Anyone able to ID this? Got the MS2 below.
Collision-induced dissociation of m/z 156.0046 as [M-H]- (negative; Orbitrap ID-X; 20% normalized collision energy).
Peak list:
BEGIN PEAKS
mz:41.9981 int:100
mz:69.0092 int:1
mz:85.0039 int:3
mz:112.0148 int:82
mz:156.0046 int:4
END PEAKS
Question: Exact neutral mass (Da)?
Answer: 157.0124
Question: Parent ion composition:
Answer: C4H2N3O4-
Question: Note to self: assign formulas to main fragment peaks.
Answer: 112.0148 C3H2N3O2-; 41.9981 CNO-
Question: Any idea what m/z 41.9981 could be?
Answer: CNO-
Question: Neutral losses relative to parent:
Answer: CO2 (carbon dioxide) to 112.0148
Question: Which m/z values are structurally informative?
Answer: 41.9981 = cyanate
Question: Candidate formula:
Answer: C4H3N3O4
Question: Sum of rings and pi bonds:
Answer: 5
Question: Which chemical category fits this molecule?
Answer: Triazinones
Question: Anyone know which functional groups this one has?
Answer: carboxylic acid
Question: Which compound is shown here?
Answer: Oxonic Acid
Question: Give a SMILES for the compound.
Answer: c1(C(=O)O)nc(=O)[nH]c(=O)[nH]1
